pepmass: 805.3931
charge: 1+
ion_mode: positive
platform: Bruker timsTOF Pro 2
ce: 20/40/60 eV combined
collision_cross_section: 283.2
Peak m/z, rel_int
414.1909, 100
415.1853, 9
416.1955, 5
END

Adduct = [2M+Na]+
Formula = C22H25N5O2
Fragments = 414.1909 C22H25N5NaO2+
